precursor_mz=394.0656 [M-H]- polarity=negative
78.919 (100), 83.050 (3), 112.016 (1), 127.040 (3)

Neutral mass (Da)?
395.0732
Neutral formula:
C18H22BrNO4
Fragmentation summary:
83.050 C5H7O-, 78.919 Br-
Deduced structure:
CC(C)(CC(=O)N1CC2(CCOCC2)c2ccc(Br)cc21)C(=O)O
Which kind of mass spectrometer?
Bruker timsTOF Pro 2
Energy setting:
60 eV
Collision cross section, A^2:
182.4
